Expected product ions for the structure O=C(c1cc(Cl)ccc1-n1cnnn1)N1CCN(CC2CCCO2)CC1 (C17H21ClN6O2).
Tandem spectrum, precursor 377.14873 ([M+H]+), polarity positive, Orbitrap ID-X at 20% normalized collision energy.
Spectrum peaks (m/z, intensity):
INTENSE (above 30% of base peak) | 222.04296
MODERATE (5-30%) | 85.06468 / 128.10691 / 154.12256 / 171.14928 / 179.00078 / 248.05853 / 349.14214 / 377.14837
FAINT (below 5%) | 84.08067 / 169.13363 / 181.01640 / 197.01106
